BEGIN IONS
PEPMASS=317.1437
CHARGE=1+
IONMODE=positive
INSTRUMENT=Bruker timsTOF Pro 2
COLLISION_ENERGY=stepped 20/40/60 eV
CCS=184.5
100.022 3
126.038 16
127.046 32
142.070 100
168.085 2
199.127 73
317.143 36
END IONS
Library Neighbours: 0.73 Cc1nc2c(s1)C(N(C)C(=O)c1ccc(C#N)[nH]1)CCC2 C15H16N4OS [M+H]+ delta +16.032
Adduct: [M+H]+
Formula: C16H20N4OS
Smiles: Cc1nc(C(C)C)sc1C(C)N(C)C(=O)c1cc(C#N)c[nH]1
